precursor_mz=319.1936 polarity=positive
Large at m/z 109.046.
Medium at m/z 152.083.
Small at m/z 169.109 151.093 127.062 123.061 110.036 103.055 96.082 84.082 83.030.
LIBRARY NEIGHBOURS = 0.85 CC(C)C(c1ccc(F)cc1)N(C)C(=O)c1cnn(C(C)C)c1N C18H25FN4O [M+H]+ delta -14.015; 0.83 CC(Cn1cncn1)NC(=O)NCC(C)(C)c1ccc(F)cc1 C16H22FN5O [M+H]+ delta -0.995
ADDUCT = [M+H]+
FORMULA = C17H23FN4O
SMILES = Cc1c(C(=O)NC(c2ccccc2F)C(C)C)nnn1C(C)C
INSTRUMENT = Bruker timsTOF Pro 2
COLLISION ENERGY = 40 eV
CCS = 176.9
